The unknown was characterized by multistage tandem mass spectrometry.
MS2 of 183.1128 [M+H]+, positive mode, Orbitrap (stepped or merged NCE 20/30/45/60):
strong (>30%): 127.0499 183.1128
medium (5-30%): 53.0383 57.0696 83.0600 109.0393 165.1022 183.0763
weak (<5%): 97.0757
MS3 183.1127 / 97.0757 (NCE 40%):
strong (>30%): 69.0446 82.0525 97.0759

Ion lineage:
C9H15N2O2+, minus C4H6O2 gives C5H9N2+
1. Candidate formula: C9H14N2O2
2. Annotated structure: CCC(C)n1nc(C(=O)O)cc1C
